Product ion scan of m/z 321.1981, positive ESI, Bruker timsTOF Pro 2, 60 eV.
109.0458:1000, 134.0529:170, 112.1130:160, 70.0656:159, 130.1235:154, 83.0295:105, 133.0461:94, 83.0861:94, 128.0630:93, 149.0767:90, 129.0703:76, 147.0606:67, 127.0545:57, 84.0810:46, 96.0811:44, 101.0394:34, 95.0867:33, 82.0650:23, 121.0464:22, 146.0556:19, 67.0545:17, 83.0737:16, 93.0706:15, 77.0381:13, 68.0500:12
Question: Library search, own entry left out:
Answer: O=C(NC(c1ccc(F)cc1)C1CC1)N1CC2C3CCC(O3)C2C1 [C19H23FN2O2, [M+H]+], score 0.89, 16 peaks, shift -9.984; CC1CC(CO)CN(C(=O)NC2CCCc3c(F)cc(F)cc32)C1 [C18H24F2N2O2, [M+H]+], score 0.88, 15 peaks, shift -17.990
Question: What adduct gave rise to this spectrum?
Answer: [M+H]+
Question: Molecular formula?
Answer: C18H25FN2O2
Question: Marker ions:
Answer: 109.0458 = fluorobenzyl, 84.0810 = tetrahydropyridinium (piperidine type)
Question: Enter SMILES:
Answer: c1(F)ccc(C2CC(NC(=O)N3CCC(C)(CO)CC3)C2)cc1
Question: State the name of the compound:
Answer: 4-(hydroxymethyl)-4-methyl-N-[(1r,3r)-3-(4-fluorophenyl)cyclobutyl]piperidine-1-carboxamide
